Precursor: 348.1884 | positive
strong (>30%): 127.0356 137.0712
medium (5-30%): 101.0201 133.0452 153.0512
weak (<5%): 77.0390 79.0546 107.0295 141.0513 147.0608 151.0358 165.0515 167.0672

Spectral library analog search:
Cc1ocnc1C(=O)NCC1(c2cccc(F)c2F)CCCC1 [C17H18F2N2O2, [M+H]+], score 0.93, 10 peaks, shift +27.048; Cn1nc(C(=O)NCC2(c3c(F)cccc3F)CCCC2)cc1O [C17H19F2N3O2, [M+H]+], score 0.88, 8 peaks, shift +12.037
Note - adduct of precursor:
[M+H]+
Possible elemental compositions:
C19H23F2N3O (+0.6 ppm), C17H28F2NO2P (-4.2 ppm), C18H28ClF2NO (-4.7 ppm), C11H24F3N5O4 (+8.9 ppm); 35 CHNOPSFCl formulas within 10 ppm
Formula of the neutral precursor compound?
C19H23F2N3O
Assign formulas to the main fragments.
153.0512 C9H7F2+, 137.0712 C7H9N2O+, 133.0452 C9H6F+, 127.0356 C7H5F2+, 107.0295 C7H4F+
Hydrogen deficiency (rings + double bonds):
9
Predicted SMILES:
Cc1nn(C)c(C)c1C(=O)N1CCC(Cc2ccc(F)c(F)c2)CC1
Which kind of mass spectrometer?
Bruker timsTOF Pro 2
Collision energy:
60 eV
Collision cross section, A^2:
188.1
